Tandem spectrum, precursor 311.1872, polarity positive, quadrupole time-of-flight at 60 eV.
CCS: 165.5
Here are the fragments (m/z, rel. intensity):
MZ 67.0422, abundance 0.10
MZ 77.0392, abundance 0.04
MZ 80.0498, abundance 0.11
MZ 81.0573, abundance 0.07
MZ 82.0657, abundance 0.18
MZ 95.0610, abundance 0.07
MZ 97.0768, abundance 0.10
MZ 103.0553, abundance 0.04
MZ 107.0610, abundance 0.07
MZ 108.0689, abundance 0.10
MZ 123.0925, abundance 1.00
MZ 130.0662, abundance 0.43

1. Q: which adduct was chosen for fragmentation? [M+H]+
2. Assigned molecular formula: C18H22N4O
3. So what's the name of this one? N-[1-(1,5-dimethyl-1H-pyrazol-4-yl)ethyl]-3-(1H-indol-3-yl)propanamide
4. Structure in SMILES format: Cc1c(C(C)NC(=O)CCc2c[nH]c3ccccc23)cnn1C
